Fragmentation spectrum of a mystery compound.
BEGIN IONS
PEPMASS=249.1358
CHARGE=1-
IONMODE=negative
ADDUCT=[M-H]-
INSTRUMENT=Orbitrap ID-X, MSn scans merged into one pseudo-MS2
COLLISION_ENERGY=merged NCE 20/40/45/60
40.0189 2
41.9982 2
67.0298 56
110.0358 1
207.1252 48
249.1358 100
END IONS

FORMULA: C12H18N4O2
SMILES: CC(=O)N1CCC(NC(=O)c2cnc[nH]2)C(C)C1
